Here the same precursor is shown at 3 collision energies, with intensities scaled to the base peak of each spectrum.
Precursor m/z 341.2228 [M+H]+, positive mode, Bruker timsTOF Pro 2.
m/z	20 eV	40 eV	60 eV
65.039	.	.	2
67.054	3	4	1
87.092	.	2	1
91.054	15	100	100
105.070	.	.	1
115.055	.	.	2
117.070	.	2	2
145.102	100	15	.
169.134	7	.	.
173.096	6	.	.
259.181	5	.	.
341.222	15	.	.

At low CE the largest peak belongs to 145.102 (C11H13+); by high CE, 91.054 (C7H7+) is largest.
Formula: C21H28N2O2
Smiles: O=C(C1CCC1)N1CCN(C(=O)C2(Cc3ccccc3)CCC2)CC1
